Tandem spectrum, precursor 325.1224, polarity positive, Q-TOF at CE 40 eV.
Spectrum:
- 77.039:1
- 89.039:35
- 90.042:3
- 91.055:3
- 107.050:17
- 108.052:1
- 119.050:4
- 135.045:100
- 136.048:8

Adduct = [M+H]+
Formula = C15H20N2O4S
Name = N-cyclopropyl-1-[3-(hydroxymethyl)benzoyl]pyrrolidine-3-sulfonamide
Smiles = O=C(c1cccc(CO)c1)N1CCC(S(=O)(=O)NC2CC2)C1
